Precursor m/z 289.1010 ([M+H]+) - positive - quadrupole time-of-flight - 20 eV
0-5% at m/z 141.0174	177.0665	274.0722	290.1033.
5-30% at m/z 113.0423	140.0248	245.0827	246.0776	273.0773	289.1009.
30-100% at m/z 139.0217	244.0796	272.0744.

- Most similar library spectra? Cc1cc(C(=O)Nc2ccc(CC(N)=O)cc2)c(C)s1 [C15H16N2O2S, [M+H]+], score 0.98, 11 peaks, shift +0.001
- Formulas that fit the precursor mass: C13H10F2N6 (+0.8 ppm), C15H16N2O2S (+1.6 ppm), C12H15ClF2N4 (-5.6 ppm), C15H13FN2O3 (+9.4 ppm); 44 CHNOPSFCl formulas within 10 ppm
- Formula: C15H16N2O2S
- What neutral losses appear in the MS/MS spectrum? H3N (ammonia) to 272.0744; CH3NO (formamide (or NH3 + CO)) to 244.0796
- Enter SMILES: Cc1cc(C(=O)Nc2ccc(CC(N)=O)cc2)sc1C
